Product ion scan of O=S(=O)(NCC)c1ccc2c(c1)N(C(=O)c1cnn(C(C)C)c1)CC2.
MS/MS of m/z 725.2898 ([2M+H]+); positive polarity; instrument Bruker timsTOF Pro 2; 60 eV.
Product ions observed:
S (>30%) at m/z 212.083 [C12H10N3O+]; 254.129 [C15H16N3O+]; 197.072 [C12H9N2O+]; 184.076; 137.072 [C7H9N2O+].
M (5-30%) at m/z 237.103 [C15H13N2O+]; 95.025 [C4H3N2O+].
W (<5%) at m/z 172.074; 118.067 [C8H8N+]; 210.091; 196.076.
Ion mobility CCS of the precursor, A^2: 263.3
